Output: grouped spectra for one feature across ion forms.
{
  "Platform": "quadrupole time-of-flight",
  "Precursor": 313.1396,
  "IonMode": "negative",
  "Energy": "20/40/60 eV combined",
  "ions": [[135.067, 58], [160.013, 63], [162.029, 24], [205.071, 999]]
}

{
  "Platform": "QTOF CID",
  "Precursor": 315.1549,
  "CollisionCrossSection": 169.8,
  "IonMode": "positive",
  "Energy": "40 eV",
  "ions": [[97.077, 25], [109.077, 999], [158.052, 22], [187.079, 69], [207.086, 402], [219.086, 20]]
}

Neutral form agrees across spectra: 314.1469 from 313.1396 as [M-H]-, 314.1476 from 315.1549 as [M+H]+.
1. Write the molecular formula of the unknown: C13H17F3N6
2. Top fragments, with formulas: from the [M+H]+ precursor, 207.086 C7H10F3N4+; 187.079 C7H9F2N4+; 109.077 C6H9N2+
3. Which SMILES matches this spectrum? Cc1nc(CNc2nc(N(C)C)cc(C(F)(F)F)n2)[nH]c1C
4. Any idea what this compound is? N2-[(4,5-dimethyl-1H-imidazol-2-yl)methyl]-N4,N4-dimethyl-6-(trifluoromethyl)pyrimidine-2,4-diamine
